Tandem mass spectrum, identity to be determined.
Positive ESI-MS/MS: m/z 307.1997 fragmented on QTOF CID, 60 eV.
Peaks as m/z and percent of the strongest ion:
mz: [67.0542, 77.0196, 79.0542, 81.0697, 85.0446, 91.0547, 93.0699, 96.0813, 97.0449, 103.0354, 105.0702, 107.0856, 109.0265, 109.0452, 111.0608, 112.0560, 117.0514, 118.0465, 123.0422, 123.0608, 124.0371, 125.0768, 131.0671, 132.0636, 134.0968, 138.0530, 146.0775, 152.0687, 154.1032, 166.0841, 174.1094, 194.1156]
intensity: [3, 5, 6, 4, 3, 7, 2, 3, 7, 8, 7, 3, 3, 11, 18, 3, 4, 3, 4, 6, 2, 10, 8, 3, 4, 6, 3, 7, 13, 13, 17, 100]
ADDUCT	[M+H]+
NEUTRAL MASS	306.1919
PRECURSOR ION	C15H26F3N2O+
FRAGMENTS	194.1156 C9H15F3N+, 174.1094 C9H14F2N+, 166.0841 C7H11F3N+, 154.1032 C9H13FN+, 131.0671 C7H9F2+, 111.0608 C7H8F+, 103.0354 C5H5F2+, 91.0547 C7H7+
FORMULA	C15H25F3N2O
SMILES	CC1(C)CN(CC(=O)NC2CCCC2)CCC1C(F)(F)F
